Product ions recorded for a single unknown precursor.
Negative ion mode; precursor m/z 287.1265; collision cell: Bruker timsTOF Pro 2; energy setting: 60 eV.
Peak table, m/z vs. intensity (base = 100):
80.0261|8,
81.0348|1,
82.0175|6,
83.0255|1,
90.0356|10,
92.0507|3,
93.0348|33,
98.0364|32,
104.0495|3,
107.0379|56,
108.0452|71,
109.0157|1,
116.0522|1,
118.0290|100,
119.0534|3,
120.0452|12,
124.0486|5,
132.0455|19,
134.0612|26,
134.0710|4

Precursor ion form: [M-H]-. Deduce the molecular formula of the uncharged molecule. C13H16N6O2. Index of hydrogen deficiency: 9. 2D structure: O=C(Cn1cnnn1)N1CCN(c2ccccc2O)CC1.
